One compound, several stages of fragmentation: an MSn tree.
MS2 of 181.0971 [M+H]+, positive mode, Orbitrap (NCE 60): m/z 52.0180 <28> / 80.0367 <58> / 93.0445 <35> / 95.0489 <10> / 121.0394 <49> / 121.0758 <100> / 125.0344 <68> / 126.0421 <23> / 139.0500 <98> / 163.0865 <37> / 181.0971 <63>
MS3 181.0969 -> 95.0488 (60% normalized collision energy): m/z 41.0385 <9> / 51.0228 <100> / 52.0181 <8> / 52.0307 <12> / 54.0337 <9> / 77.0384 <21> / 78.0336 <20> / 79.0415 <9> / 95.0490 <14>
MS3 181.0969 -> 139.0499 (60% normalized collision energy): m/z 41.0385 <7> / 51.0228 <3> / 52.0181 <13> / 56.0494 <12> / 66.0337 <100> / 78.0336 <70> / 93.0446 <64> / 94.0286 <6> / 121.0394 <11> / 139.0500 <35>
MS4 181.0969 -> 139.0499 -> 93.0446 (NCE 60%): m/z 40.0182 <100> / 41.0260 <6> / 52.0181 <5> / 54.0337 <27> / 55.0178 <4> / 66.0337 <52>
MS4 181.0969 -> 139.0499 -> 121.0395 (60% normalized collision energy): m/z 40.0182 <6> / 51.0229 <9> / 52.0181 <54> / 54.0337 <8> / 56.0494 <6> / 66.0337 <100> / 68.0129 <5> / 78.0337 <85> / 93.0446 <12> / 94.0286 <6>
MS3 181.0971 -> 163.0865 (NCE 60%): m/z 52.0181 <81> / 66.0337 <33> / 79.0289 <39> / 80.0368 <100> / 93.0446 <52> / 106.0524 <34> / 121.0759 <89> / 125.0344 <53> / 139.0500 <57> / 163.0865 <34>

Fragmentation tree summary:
C9H13N2O2+ -(C3H6)-> C6H7N2O2+ -(CH2O2)-> C5H5N2+
C9H13N2O2+ -(C3H6)-> C6H7N2O2+ -(H2O)-> C6H5N2O+
C9H13N2O2+ -(H2O)-> C9H11N2O+
{"formula": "C9H12N2O2", "name": "5-Methyl-5H,6H,7H,8H-imidazo[1,2-a]pyridine-2-carboxylic acid", "smiles": "CC1CCCc2nc(C(=O)O)cn21"}
